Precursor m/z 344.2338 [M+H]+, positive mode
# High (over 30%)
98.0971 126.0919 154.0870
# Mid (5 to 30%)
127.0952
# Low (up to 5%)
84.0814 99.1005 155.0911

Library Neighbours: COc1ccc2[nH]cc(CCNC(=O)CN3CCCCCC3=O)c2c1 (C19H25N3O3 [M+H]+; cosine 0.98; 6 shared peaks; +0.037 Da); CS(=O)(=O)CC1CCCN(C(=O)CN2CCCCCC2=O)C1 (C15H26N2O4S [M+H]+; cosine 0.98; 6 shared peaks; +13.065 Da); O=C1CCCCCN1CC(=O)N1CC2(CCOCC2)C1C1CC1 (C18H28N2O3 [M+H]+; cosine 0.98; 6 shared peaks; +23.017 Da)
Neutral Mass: 343.2260
Candidate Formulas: C11H31FN7O2P (+1.3 ppm), C20H29N3O2 (+1.6 ppm), C15H29F4N3O (+5.4 ppm), C16H25N9 (+9.4 ppm), C12H30FN5O5 (+10.0 ppm); 21 CHNOPSFCl formulas within 10 ppm
Formula: C20H29N3O2
Precursor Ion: C20H30N3O2+
Fragments: 154.0870 C8H12NO2+; 126.0919 C7H12NO+; 98.0971 C6H12N+
Rdbe: 8
Smiles: Cc1cccc(NC2CCN(C(=O)CN3CCCCCC3=O)CC2)c1
Instrument: Bruker timsTOF Pro 2
Collision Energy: 40 eV
Ccs: 180.9
